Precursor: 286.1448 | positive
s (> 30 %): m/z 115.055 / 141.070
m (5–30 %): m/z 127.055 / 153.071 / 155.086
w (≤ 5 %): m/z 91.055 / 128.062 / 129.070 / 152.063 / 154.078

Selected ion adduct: [M+H]+
Molecular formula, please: C17H19NO3
Annotated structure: C(C)(CNC(=O)CCc1ccc2ccccc2c1)C(=O)O
Chemical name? 2-methyl-3-[3-(naphthalen-2-yl)propanamido]propanoic acid
Instrument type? Bruker timsTOF Pro 2
Which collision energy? 60 eV
CCS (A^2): 163.4
